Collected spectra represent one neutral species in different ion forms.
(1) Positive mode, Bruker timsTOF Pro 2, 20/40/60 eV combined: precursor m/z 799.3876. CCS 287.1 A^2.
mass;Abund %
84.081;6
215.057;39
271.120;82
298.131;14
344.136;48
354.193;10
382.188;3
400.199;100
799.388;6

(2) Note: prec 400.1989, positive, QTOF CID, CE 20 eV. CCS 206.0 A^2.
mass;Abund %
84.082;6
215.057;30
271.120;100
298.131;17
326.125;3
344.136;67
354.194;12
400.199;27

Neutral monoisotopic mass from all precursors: 399.1902 from 799.3876 as [2M+H]+, 399.1916 from 400.1989 as [M+H]+.
FORMULA	C20H25N5O4
FRAGMENTS	from the [2M+H]+ precursor, 400.199 C20H26N5O4+; 354.193 C19H24N5O2+; 298.131 C15H16N5O2+; 271.120 C14H15N4O2+; 215.057 C10H7N4O2+
SMILES	CC(C)(C)n1cnc(C(=O)Nc2cccc(C(=O)N3CCCCC3C(=O)O)c2)n1
